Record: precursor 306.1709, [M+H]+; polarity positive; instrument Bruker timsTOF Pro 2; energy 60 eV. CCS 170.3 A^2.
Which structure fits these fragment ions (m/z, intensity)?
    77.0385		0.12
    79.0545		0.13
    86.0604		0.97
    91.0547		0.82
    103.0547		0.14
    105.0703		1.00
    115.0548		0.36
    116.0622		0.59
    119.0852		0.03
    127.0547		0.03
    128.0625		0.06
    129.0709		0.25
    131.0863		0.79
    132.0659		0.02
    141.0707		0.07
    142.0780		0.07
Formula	C17H23NO4
Fragments	131.0863 C10H11+; 129.0709 C10H9+; 116.0622 C9H8+; 115.0548 C9H7+; 105.0703 C8H9+; 103.0547 C8H7+; 91.0547 C7H7+; 86.0604 C4H8NO+
Diagnostic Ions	91.0547 = benzyl/tropylium; 77.0385 = phenyl
Smiles	Cc1ccc(CCCCC(=O)N2CCOCC2C(=O)O)cc1
